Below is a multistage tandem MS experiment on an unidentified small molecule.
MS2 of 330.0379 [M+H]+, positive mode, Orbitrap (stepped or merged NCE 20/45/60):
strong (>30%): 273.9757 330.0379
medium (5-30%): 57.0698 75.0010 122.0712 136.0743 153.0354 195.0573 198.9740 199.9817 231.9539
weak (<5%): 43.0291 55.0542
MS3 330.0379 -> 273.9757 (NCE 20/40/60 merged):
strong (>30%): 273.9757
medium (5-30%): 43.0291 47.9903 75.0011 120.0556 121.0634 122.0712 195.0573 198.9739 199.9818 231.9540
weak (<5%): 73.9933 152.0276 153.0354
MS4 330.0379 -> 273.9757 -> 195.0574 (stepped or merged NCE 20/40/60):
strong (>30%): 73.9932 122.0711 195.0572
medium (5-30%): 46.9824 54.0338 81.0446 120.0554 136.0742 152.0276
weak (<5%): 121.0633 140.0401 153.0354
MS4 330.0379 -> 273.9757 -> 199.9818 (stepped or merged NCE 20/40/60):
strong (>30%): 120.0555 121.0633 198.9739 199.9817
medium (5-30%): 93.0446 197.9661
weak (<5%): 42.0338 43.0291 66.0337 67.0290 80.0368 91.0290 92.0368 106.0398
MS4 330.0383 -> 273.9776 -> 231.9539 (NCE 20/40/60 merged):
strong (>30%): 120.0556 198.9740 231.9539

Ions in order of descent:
C11H17BrN5S+ -(C4H8)-> C7H9BrN5S+ -(Br)-> C7H9N5S+
C11H17BrN5S+ -(C4H8)-> C7H9BrN5S+ -(CH2N2)-> C6H7BrN3S+
1. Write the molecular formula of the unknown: C11H16BrN5S
2. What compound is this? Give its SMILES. C(Nc1nnc(-c2nn(C)c(C)c2Br)s1)C(C)C
